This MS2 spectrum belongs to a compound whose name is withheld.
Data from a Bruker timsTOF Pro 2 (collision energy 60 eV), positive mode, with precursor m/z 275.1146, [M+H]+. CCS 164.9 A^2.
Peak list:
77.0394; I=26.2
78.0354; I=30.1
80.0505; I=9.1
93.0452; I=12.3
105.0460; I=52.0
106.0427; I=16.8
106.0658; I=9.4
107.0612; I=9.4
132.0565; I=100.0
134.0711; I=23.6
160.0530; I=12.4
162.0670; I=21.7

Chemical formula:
C13H14N4O3
Resolved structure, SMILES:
Cc1[nH]nc2ncc(C(=O)N3CCC(C(=O)O)C3)cc12
